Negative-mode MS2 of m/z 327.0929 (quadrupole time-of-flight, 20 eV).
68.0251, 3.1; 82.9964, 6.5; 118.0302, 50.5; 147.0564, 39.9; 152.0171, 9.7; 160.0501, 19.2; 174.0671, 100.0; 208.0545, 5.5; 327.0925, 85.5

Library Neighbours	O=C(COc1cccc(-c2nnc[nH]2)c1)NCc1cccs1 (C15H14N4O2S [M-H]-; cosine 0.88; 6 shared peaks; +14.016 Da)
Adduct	[M-H]-
Formula	C16H16N4O2S
Rdbe	11
Groups	amide, benzene ring, thiophene
Smiles	n1nc[nH]c1-c1ccccc1OCC(=O)NC(C)c1cccs1
